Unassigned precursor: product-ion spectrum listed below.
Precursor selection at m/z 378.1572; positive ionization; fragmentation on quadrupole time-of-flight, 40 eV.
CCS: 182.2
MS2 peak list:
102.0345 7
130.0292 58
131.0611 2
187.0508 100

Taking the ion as [M+H]+, the neutral mass is 378.1572 - 1.0073 = 377.1499 Da.
My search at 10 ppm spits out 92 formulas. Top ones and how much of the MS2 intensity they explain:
C17H20FN5O4 0.0 ppm, 100%
C18H24N3O4P -1.4 ppm, 100%
C20H19N5O3 +3.0 ppm, 100%
Tie-break: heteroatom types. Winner C20H19N5O3 (+3.0 ppm, RDBE 14); runner-up C17H20FN5O4 needs more element kinds.
Breaking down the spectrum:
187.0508 C10H7N2O2+, loss of C10H13N3O
130.0292 C8H4NO+, loss of C12H16N4O2
102.0345 C7H4N+, loss of C13H16N4O3
Observed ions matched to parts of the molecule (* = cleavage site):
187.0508 *C(=O)c1ccccc1-c1nc(C)no1
The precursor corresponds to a C20H19N5O3 species with structure Cc1noc(-c2ccccc2C(=O)N2CCN(C(=O)c3ccccn3)CC2)n1.
